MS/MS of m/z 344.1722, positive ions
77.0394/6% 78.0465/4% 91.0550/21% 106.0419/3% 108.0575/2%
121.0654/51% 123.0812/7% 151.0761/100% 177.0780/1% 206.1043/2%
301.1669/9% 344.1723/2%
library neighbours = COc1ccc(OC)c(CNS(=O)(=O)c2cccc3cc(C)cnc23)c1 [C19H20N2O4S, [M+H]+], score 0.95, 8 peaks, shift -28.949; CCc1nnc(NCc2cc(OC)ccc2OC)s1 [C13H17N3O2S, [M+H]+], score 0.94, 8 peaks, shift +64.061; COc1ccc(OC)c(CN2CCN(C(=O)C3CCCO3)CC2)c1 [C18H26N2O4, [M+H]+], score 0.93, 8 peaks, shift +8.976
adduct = [M+H]+
formula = C17H21N5O3
fragments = 301.1669 C16H21N4O2+; 151.0761 C9H11O2+; 123.0812 C8H11O+; 121.0654 C8H9O+; 91.0550 C7H7+; 78.0465 C6H6+; 77.0394 C6H5+
neutral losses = CHNO (isocyanic acid) to 301.1669
diagnostic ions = 91.0550 = benzyl/tropylium, 77.0394 = phenyl
groups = methoxy; nitrile; urea; benzene ring; pyrazole
smiles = COc1ccc(OC)c(CNC(=O)Nc2cc(C)n(CCC#N)n2)c1
instrument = Bruker timsTOF Pro 2
collision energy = 20/40/60 eV combined
ccs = 180.5
